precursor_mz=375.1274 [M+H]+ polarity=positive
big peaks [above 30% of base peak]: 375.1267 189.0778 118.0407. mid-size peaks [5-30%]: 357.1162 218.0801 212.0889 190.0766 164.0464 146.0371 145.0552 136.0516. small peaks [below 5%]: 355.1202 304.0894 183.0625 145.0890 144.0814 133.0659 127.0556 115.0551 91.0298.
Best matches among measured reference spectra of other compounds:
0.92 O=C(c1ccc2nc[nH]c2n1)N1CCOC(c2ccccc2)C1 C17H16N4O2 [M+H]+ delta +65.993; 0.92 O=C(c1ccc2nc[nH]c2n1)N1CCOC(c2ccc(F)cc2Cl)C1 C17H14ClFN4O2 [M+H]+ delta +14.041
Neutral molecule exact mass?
374.1190
Which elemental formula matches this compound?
C18H16F2N4O3
Structure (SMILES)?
O=C(c1ccc2nc[nH]c2n1)N1CCOC(c2ccc(OC(F)F)cc2)C1
Instrument:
Bruker timsTOF Pro 2
Collision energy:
20/40/60 eV combined
Collision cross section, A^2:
185.7
